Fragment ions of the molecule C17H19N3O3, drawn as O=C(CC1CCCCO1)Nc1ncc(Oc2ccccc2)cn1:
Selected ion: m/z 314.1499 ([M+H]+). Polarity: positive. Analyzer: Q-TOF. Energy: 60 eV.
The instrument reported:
67.055 <10> C5H7+, 68.038 <5> C3H4N2+, 77.040 <12> C6H5+, 79.055 <7> C6H7+, 81.071 <6> C6H9+, 85.066 <52> C5H9O+, 91.055 <32> C7H7+, 95.048 <60> C6H7O+, 104.050 <6> C7H6N+, 106.066 <6> C7H8N+, 112.051 <6> C4H6N3O+, 116.050 <10>, 118.065 <10>, 119.050 <8>, 143.061 <4> C9H7N2+, 144.045 <10>, 146.060 <40>, 171.056 <26> C10H7N2O+, 186.066 <5> C10H8N3O+, 188.082 <100> C10H10N3O+
CCS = 178.1
